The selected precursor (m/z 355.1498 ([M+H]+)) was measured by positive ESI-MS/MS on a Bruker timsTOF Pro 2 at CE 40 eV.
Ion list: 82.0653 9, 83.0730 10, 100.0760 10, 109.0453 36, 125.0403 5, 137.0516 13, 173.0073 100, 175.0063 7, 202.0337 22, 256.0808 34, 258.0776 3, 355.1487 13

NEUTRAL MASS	354.1413
PRECURSOR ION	C17H24FN2O3S+
FRAGMENTS	256.0808 C12H15FNO2S+; 202.0337 C8H9FNO2S+; 173.0073 C7H6FO2S+; 109.0453 C7H6F+; 83.0730 C5H9N+
DIAGNOSTIC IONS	109.0453 = fluorobenzyl
FORMULA	C17H23FN2O3S
RDBE	7
GROUPS	lactam, sulfonamide, benzene ring, piperidine, aryl fluoride
SMILES	Cc1cccc(F)c1S(=O)(=O)N1CCCC(N2CCCCC2=O)C1
